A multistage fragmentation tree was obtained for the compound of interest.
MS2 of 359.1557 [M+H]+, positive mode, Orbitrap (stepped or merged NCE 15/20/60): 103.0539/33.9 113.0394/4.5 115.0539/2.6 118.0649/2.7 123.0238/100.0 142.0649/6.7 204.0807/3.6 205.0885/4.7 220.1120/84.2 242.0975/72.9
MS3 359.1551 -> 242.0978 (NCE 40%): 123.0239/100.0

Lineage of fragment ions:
C23H20FN2O+ -(C8H7N)-> C15H13FNO+
FORMULA: C23H19FN2O
SMILES: O=C(NCC(c1ccccc1)c1c[nH]c2ccccc12)c1ccc(F)cc1
